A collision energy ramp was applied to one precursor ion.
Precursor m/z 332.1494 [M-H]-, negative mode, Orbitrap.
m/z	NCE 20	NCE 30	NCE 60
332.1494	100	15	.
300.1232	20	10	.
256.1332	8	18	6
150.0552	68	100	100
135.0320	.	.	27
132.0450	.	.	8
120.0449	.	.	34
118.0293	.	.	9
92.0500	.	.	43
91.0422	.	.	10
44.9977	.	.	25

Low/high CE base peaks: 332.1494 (C18H22NO5-) / 150.0552 (C8H8NO2-).
fragments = 300.1232 C17H18NO4-, 256.1332 C16H18NO2-, 150.0552 C8H8NO2-, 135.0320 C7H5NO2-, 120.0449 C7H6NO-, 92.0500 C6H6N-, 44.9977 CHO2-
formula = C18H23NO5
smiles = c1cccc(C(=O)OC)c1NC(=O)C1CCC(C)(C(=O)O)C1(C)C
